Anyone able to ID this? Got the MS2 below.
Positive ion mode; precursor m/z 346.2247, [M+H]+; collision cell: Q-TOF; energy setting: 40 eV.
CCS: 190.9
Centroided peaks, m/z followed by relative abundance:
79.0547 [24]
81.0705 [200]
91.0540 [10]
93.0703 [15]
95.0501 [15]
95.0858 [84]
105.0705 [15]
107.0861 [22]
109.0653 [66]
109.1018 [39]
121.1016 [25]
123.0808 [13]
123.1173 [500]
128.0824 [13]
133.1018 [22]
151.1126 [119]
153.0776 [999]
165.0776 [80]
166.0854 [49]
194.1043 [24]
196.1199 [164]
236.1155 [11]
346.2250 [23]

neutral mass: 345.2165
precursor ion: C18H28N5O2+
formula: C18H27N5O2
rdbe: 8
smiles: CC(C)=CC1C(C(=O)N(C)Cc2nnc3n2CCN(C)C3=O)C1(C)C
